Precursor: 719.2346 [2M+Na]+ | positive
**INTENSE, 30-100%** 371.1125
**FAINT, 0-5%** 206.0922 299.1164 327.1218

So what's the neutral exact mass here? 348.1222
What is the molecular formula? C19H16N4O3
Which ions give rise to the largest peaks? 371.1125 C19H16N4NaO3+, 327.1218 C18H16N4NaO+
Predicted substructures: benzene ring, furan, pyrazole
Identify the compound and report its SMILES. c1ccccc1-n1nc(Cn2nc(-c3ccco3)oc2=O)c2c1CCC2
MS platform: Bruker timsTOF Pro 2
Which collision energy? stepped 20/40/60 eV
CCS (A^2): 259.7
